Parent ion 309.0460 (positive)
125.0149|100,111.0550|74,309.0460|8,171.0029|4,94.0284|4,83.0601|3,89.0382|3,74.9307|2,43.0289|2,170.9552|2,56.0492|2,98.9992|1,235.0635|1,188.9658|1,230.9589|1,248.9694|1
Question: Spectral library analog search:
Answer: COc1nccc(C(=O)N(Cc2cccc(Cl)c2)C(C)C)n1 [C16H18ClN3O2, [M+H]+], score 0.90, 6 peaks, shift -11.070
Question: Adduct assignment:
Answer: [M+H]+
Question: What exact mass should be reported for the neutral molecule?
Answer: 308.0386
Question: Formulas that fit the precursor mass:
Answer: C14H13ClN2O2S (+0.3 ppm), C12H15ClFO4P (+2.2 ppm), C10H12O11 (+2.5 ppm); 43 CHNOPSFCl formulas within 5 ppm
Question: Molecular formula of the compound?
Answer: C14H13ClN2O2S
Question: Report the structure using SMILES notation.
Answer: S(CC(=O)NN=Cc1ccco1)Cc1ccccc1Cl
Question: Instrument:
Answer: Orbitrap ID-X
Question: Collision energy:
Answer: NCE 20/30/60 merged
